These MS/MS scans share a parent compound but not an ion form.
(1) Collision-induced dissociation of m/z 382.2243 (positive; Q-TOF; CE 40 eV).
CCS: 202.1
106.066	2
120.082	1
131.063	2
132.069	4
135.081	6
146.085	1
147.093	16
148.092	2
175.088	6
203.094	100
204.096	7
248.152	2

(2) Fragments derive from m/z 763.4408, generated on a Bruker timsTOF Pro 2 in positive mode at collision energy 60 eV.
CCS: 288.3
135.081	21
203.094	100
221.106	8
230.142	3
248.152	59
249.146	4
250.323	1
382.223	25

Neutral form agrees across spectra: 381.2170 from 382.2243 as [M+H]+; 381.2168 from 763.4408 as [2M+H]+.
1. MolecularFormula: C21H27N5O2
2. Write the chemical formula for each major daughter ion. from the [2M+H]+ precursor, 382.223 C21H28N5O2+; 248.152 C12H18N5O+; 203.094 C10H11N4O+; 135.081 C9H11O+
3. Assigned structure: CCN(C(=O)c1cc(-c2c(C)nn(C)c2C)n[nH]1)C(C)c1cccc(OC)c1
